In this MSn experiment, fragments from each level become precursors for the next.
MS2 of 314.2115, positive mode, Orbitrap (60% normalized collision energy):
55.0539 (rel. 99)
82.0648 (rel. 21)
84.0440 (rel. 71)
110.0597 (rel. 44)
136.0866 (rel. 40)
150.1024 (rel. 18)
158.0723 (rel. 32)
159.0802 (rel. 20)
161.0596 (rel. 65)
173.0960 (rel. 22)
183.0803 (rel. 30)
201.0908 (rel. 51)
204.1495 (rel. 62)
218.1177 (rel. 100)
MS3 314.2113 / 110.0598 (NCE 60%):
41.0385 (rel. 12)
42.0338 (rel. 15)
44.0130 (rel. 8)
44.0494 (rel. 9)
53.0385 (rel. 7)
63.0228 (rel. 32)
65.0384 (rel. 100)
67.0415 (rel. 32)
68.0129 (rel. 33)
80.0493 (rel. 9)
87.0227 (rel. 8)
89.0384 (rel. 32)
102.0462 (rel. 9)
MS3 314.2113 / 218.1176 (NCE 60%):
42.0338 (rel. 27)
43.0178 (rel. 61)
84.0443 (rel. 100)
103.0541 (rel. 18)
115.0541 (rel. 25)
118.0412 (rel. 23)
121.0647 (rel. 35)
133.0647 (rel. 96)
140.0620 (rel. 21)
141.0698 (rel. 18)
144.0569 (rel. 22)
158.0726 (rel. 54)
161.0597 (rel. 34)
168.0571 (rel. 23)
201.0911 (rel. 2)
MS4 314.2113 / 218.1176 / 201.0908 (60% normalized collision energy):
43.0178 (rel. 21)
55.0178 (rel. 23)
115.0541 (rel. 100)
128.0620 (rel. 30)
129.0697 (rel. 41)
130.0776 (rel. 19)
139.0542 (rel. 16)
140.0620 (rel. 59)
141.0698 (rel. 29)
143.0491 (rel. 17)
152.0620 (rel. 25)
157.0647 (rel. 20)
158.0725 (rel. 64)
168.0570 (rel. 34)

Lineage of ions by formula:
C20H28NO2+, minus C14H20O gives C6H8NO+
C20H28NO2+, minus C7H12 gives C13H16NO2+, minus H3N gives C13H13O2+
Which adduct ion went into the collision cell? [M+H]+. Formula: C20H27NO2. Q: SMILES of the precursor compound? c1cc(C2CC(=O)C=C(NC3CCCCCC3)C2)ccc1OC.
